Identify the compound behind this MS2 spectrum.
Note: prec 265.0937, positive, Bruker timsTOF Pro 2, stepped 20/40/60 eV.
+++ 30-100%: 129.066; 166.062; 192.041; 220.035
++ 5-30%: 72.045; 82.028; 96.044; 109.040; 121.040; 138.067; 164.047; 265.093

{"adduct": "[M+H]+", "formula": "C11H12N4O4", "smiles": "C(NC(=O)C(=O)NCC)c1nc(-c2ccco2)no1"}
